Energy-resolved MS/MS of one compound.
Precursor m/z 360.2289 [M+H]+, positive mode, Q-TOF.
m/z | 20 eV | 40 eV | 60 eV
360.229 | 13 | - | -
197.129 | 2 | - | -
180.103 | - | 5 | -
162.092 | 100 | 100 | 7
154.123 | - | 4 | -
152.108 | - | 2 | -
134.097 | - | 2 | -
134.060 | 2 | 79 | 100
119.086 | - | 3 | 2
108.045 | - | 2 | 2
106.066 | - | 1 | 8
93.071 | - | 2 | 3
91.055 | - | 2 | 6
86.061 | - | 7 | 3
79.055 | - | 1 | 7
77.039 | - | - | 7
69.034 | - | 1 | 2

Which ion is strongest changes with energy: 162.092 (C10H12NO+) at the low end, 134.060 (C8H8NO+) at the high end.
{"fragments": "162.092 C10H12NO+; 134.060 C8H8NO+", "formula": "C20H29N3O3", "smiles": "Cn1ccc(C(=O)N2CCC(C3CCC(C(N)=O)O3)CC2)c1C1CCC1", "name": "(2R,5S)-5-[1-(2-cyclobutyl-1-methyl-1H-pyrrole-3-carbonyl)piperidin-4-yl]oxolane-2-carboxamide"}
